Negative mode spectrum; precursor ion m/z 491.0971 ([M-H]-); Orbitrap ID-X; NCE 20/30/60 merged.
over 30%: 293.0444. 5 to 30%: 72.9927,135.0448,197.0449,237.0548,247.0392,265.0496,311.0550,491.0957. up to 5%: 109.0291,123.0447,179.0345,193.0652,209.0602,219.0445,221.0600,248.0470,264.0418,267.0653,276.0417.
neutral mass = 492.1056
precursor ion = C26H19O10-
fragments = 293.0444 C17H9O5-; 197.0449 C9H9O5-; 135.0448 C8H7O2-
formula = C26H20O10
rdbe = 17
class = Phenylpropanoids and polyketides > 2-arylbenzofuran flavonoids
np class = Shikimates and Phenylpropanoids; Lignans
groups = carboxylic acid, ester, phenol, benzene ring, furan
smiles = O=C(C=Cc1ccc(O)c2oc(-c3ccc(O)c(O)c3)cc12)OC(Cc1ccc(O)c(O)c1)C(=O)O
name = Salvianolic acid C
reported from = Salvia miltiorrhiza, Salvia prionitis and 3 more
